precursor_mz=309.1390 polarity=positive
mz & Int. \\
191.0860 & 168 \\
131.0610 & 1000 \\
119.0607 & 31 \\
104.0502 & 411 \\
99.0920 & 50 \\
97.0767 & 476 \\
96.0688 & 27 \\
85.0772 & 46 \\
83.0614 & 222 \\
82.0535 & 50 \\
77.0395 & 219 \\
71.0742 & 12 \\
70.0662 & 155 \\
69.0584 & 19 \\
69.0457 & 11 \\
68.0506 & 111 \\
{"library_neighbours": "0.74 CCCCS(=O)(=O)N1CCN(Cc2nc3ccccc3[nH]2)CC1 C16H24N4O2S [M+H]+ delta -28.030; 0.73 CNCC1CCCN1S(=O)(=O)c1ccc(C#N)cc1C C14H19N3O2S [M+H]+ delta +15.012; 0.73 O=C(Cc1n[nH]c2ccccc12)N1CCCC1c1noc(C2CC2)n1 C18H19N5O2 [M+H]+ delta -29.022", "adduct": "[M+H]+", "formula": "C14H20N4O2S", "precursor_ion": "C14H21N4O2S+", "fragments": "191.0860 C7H15N2O2S+, 131.0610 C8H7N2+, 97.0767 C5H9N2+, 83.0614 C4H7N2+, 77.0395 C6H5+", "groups": "tertiary amine, sulfonamide, benzene ring, piperazine, imidazole", "smiles": "CCS(=O)(=O)N1CCN(Cc2nc3ccccc3[nH]2)CC1", "name": "2-{[4-(ethanesulfonyl)piperazin-1-yl]methyl}-1H-1,3-benzodiazole", "instrument": "Bruker timsTOF Pro 2", "collision_energy": "60 eV"}
